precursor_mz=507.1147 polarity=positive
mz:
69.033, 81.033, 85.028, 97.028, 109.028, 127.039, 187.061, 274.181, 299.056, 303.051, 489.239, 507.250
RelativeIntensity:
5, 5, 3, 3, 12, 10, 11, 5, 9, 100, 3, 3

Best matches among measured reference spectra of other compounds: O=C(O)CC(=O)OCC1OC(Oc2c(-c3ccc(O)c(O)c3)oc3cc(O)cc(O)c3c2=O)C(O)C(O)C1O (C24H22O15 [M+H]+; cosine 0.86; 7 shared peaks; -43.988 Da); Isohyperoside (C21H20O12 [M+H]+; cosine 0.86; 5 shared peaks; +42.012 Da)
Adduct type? [M+H]+
MolecularFormula: C23H22O13
What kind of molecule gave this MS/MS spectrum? Flavonoids / Flavonoid glycosides
Tentative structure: CC(=O)OCC1OC(Oc2c(-c3ccc(O)c(O)c3)oc3cc(O)cc(O)c3c2=O)C(O)C(O)C1O
Name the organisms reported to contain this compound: Morus alba, Consolida oliveriana, Morus indica and 2 more
Which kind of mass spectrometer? Orbitrap ID-X
CE: NCE 30
